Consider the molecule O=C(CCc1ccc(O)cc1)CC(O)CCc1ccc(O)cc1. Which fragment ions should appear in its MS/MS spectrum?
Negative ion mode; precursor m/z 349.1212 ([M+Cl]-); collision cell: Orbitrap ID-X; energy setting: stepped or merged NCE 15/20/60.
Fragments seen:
strong (>30%): 313.143
medium (5-30%): 149.061 163.076 349.119
weak (<5%): 43.019
